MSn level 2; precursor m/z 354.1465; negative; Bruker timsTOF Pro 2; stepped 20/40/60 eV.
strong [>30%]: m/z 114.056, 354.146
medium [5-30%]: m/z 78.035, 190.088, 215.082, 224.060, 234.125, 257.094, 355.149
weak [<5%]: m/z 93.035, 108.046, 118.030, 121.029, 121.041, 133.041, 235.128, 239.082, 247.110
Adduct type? [M-H]-. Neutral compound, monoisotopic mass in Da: 355.1532. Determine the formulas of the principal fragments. 234.125 C12H16N3O2-, 215.082 C12H11N2O2-, 190.088 C11H12NO2-. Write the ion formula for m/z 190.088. C11H12NO2-. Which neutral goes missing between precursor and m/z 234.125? C7H4O2. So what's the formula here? C19H21N3O4. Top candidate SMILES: C(=O)(c1ccccc1O)N1CCCC1C(=O)NCc1cccnc1OC.
